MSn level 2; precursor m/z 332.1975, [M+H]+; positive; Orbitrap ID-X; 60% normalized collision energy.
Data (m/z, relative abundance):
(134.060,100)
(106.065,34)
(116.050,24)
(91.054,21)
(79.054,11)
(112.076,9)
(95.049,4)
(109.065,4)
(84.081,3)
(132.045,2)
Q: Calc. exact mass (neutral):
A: 331.1896
Q: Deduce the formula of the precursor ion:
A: C18H26N3O3+
Q: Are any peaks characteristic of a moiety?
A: 84.081 = tetrahydropyridinium (piperidine type)
Q: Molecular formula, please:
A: C18H25N3O3
Q: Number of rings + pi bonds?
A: 8
Q: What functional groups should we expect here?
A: amide, aniline nitrogen, benzene ring, piperidine, morpholine
Q: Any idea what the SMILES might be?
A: CNc1ccccc1C(=O)N1CCC(C(=O)N2CCOCC2)CC1
